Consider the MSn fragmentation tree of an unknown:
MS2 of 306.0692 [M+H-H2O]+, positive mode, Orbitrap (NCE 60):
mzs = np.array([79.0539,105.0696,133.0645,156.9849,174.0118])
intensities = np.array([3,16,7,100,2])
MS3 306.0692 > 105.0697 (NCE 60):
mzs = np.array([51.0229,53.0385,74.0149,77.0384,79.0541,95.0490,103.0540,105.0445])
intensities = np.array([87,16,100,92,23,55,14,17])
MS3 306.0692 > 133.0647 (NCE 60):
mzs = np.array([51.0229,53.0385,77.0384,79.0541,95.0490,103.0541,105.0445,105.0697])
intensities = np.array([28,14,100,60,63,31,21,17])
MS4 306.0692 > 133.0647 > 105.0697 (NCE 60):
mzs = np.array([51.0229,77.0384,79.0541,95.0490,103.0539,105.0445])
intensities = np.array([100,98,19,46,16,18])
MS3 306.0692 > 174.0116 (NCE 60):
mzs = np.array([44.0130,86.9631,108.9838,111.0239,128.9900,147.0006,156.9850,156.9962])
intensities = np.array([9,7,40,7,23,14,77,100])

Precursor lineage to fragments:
C16H14ClFNO2+ -(C8H5ClFNO2)-> C8H9+
C16H14ClFNO2+ -(C7H5ClFNO)-> C9H9O+ -(CO)-> C8H9+
C16H14ClFNO2+ -(C9H8O)-> C7H6ClFNO+
Question: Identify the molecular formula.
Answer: C16H15ClFNO3
Question: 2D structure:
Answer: O=C(NCC1(O)CCCc2occc21)c1c(F)cccc1Cl
